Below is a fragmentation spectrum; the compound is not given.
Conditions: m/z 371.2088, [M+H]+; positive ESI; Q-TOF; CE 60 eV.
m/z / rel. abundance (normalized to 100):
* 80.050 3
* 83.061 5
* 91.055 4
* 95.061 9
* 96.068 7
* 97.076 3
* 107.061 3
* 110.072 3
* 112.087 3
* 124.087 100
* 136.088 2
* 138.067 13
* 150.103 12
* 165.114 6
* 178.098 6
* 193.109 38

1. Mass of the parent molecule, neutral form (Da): 370.2005
2. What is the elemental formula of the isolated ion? C20H27N4O3+
3. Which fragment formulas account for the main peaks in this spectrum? 193.109 C9H13N4O+; 178.098 C9H12N3O+; 165.114 C8H13N4+; 150.103 C8H12N3+; 138.067 C6H8N3O+; 124.087 C6H10N3+; 96.068 C5H8N2+; 95.061 C5H7N2+
4. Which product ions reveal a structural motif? 91.055 = benzyl/tropylium
5. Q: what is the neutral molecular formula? C20H26N4O3
6. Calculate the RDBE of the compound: 10
7. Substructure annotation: amide; lactam; benzene ring; pyrazole
8. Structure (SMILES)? Cc1cc(N2CCC(NC(=O)COc3cccc(C(C)C)c3)C2=O)n(C)n1
